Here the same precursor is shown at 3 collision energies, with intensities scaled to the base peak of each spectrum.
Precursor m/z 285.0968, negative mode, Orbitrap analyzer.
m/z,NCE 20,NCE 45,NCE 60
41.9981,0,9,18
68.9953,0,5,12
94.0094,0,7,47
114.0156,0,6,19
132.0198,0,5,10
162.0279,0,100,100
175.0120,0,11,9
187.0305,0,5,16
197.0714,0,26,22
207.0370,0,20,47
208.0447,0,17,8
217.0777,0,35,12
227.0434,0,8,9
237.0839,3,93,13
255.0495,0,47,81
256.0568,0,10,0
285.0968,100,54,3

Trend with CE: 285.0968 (C12H12F3N4O-) dominant early, 162.0279 (C5H3F3N3-) dominant late.
adduct: [M-H]-
fragments: 255.0495 C10H6F3N4O-; 175.0120 C6H2F3N2O-; 162.0279 C5H3F3N3-; 132.0198 C6H2N3O-; 114.0156 C5H2F2N-; 68.9953 CF3-; 41.9981 CNO-
formula: C12H13F3N4O
smiles: c1cc(N2N=C(C(C)CC)CC2=O)nnc1C(F)(F)F
